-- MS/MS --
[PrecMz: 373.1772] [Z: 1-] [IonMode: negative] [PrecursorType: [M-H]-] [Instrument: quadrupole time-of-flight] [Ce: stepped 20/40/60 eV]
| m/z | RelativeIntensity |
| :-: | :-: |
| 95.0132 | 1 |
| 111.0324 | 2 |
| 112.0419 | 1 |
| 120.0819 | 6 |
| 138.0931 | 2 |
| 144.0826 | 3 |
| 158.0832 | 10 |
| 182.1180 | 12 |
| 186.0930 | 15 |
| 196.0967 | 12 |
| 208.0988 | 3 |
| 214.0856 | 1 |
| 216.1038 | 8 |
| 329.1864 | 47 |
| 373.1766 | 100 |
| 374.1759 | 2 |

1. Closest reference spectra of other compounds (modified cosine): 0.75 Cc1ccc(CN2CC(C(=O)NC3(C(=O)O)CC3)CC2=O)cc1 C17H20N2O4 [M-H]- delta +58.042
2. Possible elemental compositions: C20H26N2O5 (+0.8 ppm), C12H30N4O7S (+2.6 ppm), C23H25F3O (-3.4 ppm); 74 CHNOPSFCl formulas within 10 ppm
3. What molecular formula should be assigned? C20H26N2O5
4. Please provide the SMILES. Cc1cccc(N2CC(C(=O)N(CC(=O)O)C3CCOCC3)CC2=O)c1C
